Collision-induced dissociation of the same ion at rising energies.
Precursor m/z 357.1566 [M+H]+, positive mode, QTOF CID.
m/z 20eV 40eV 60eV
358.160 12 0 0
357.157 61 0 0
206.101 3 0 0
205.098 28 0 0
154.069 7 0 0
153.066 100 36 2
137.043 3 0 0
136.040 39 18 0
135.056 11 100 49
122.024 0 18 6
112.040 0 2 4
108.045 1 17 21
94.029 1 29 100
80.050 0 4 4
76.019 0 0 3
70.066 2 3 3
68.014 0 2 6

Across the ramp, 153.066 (C7H9N2O2+) is the base peak at the low end and 94.029 (C5H4NO+) at the high end.
Q: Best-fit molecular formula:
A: C18H20N4O4
Q: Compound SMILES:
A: CNC(=O)c1cc(OC2CCN(C(=O)c3conc3C3CC3)C2)ccn1
